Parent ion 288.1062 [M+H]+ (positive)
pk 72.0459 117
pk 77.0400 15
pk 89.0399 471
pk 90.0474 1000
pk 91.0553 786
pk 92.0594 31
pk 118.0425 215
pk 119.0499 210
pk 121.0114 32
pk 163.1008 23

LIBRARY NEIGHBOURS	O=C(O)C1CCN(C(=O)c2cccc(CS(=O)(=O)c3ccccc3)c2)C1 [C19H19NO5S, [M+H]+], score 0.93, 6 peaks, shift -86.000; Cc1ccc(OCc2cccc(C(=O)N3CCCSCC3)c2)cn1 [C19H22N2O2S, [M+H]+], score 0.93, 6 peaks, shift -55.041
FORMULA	C16H17NO2S
DIAGNOSTIC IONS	91.0553 = benzyl/tropylium
SMILES	CN(C)C(=O)c1cccc(CSc2ccc(O)cc2)c1
INSTRUMENT	Bruker timsTOF Pro 2
COLLISION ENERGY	60 eV
CCS	163.0
